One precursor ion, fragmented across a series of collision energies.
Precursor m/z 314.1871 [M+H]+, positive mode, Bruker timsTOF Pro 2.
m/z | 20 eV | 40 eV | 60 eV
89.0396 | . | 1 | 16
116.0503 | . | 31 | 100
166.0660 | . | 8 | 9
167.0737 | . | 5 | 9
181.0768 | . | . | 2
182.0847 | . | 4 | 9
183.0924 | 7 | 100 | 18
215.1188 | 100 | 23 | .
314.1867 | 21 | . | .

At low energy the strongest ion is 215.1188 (C13H15N2O+), but at high energy 116.0503 (C8H6N+) outgrows it.
1. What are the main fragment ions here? 215.1188 C13H15N2O+; 183.0924 C12H11N2+; 116.0503 C8H6N+; 89.0396 C7H5+
2. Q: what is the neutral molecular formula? C18H23N3O2
3. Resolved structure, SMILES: COC1CC(C(=O)N2CCCC2)N(Cc2ccccc2C#N)C1
